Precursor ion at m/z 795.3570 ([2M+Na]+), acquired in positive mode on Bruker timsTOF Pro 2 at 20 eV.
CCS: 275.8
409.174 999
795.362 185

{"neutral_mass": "386.1842", "formula": "C21H26N2O5", "precursor_ion": "C42H52N4NaO10+", "rdbe": "10"}
